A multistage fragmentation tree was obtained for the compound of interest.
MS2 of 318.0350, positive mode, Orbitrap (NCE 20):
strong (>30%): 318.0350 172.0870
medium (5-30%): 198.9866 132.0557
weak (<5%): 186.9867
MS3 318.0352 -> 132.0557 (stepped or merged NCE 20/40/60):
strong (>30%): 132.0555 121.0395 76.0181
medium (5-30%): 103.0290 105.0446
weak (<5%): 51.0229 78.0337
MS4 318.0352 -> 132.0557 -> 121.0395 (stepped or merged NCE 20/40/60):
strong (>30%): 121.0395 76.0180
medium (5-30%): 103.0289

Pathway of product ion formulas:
C13H13BrN5+ -(C6H7BrN2)-> C7H6N3+
- Which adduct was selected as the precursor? [M+H]+
- What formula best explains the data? C13H12BrN5
- Structure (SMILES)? Brc1cnn(CC2CN(c3ccc(C#N)cn3)C2)c1
